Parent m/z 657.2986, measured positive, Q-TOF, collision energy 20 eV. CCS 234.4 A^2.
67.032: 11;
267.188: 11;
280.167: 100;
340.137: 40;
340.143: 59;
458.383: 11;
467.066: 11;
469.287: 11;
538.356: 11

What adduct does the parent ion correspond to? [2M+Na]+. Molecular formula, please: C17H20FN3O2. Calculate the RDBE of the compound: 9. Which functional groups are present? amide; tertiary amine; benzene ring; piperidine; aryl fluoride. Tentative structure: CC1(C(N)=O)CCCCN1Cc1ccc(-c2ncco2)cc1F. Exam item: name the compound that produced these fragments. 1-{[2-fluoro-4-(1,3-oxazol-2-yl)phenyl]methyl}-2-methylpiperidine-2-carboxamide.
